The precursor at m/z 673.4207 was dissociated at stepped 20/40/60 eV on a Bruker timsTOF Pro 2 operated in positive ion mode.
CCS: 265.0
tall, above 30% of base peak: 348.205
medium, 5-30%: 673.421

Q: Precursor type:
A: [2M+Na]+
Q: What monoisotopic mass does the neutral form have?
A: 325.2154
Q: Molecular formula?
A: C20H27N3O
Q: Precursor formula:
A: C40H54N6NaO2+
Q: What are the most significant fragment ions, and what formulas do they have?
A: 348.205 C20H27N3NaO+
